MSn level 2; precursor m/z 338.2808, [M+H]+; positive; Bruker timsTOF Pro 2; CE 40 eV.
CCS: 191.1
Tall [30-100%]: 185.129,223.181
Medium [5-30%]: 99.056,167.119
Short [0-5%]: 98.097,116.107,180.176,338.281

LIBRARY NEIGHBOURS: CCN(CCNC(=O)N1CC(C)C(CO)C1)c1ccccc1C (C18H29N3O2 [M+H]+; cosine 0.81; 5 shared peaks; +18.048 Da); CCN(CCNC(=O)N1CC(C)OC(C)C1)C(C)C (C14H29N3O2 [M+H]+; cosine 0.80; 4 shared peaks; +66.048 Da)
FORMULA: C19H35N3O2
FRAGMENTS: 223.181 C13H23N2O+, 185.129 C9H17N2O2+, 99.056 C4H7N2O+
NAME: N-(2-{3-azaspiro[5.5]undecan-3-yl}ethyl)-4-hydroxy-4-methylpiperidine-1-carboxamide
SMILES: CC1(O)CCN(C(=O)NCCN2CCC3(CCCCC3)CC2)CC1
